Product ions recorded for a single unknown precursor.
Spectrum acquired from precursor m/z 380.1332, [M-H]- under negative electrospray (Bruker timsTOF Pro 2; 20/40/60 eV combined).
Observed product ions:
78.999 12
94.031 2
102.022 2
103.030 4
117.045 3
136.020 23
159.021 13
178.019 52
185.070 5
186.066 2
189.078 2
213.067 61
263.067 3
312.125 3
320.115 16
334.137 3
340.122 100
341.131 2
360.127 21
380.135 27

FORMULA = C17H18F3N5O2
SMILES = C1CN(c2cccnn2)CCC1NC(=O)c1cccnc1OCC(F)(F)F
NAME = N-[1-(pyridazin-3-yl)piperidin-4-yl]-2-(2,2,2-trifluoroethoxy)pyridine-3-carboxamide
